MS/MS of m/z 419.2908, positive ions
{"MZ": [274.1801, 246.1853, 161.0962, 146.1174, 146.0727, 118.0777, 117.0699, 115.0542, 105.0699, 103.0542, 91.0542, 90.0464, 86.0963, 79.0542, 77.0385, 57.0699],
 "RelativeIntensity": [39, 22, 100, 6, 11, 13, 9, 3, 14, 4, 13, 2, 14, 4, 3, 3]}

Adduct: [M+H]+
Candidate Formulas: C24H44ClFS (-0.3 ppm), C24H38N2O4 (+0.9 ppm), C17H35F5N6 (-1.9 ppm), C22H43FN2S2 (-3.9 ppm); 17 CHNOPSFCl formulas within 5 ppm
Formula: C24H38N2O4
Precursor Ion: C24H39N2O4+
Groups: ester, amide, methoxy, benzene ring
Smiles: C(CC(C)C)(NC(=O)c1ccc(C(C)(C)C)cc1)C(=O)NC(CC(C)C)C(=O)OC
Instrument: Orbitrap ID-X, MSn scans merged into one pseudo-MS2
Collision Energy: stepped or merged NCE 15/20/40/60
